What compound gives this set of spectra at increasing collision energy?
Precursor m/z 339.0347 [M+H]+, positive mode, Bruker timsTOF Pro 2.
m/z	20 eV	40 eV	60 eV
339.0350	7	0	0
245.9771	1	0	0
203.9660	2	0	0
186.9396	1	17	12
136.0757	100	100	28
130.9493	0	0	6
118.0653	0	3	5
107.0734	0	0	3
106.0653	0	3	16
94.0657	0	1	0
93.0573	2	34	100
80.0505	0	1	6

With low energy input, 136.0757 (C8H10NO+) is the prominent product ion; with high energy input, 93.0573 (C6H7N+) is.
Which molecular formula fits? C14H15BrN2O3. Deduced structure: C(=O)(NC(CO)Cc1ccncc1)c1oc(Br)cc1C.
